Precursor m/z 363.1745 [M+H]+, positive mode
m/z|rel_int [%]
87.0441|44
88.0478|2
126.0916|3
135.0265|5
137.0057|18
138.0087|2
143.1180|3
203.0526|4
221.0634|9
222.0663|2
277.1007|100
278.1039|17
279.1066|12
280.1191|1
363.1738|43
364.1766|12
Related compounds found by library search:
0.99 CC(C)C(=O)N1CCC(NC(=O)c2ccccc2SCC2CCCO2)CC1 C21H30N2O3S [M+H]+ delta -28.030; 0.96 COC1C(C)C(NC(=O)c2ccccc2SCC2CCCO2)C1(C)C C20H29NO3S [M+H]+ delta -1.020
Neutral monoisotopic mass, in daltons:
362.1664
Formula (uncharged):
C19H26N2O3S
Best-matching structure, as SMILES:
CC(=O)N1CCC(NC(=O)c2ccccc2SCC2CCCO2)CC1
Instrument:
Bruker timsTOF Pro 2
Which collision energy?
20 eV
Collision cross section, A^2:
184.2
